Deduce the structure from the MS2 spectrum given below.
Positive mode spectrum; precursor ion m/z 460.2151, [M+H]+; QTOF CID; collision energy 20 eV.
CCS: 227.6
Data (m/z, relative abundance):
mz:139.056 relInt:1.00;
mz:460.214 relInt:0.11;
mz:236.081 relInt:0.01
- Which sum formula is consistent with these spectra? C26H26FN5O2
- Substructure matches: amide, methoxy, tertiary amine, benzene ring, pyridine, piperazine, pyrazole
- In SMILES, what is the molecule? COc1ccc(CN2CCN(C(=O)c3cnc4c(cnn4Cc4ccccc4)c3)CC2)cc1F
